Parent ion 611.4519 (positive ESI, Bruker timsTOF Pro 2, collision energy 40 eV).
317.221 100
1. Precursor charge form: [2M+Na]+
2. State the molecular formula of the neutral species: C17H30N2O2
3. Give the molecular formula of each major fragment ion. 317.221 C17H30N2NaO2+
